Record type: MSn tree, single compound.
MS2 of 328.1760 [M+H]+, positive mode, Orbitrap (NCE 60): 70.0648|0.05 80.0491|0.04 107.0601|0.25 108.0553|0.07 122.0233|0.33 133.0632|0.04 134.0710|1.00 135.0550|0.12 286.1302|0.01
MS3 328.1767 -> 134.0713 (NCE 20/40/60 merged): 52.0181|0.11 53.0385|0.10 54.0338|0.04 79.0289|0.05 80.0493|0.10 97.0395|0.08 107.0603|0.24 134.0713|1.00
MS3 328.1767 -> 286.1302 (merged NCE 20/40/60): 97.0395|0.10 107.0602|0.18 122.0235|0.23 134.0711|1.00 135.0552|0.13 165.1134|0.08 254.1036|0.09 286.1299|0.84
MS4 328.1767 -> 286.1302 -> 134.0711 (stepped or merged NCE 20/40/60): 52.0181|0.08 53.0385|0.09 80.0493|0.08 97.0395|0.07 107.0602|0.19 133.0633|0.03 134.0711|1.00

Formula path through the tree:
C17H22N5O2+ -(C10H14N2O2)-> C7H8N3+
C17H22N5O2+ -(C3H6)-> C14H16N5O2+ -(C7H8N2O2)-> C7H8N3+
FORMULA	C17H21N5O2
SMILES	CC(C)Oc1ccc(C(=O)N(C)C2CN(c3cnccn3)C2)cn1
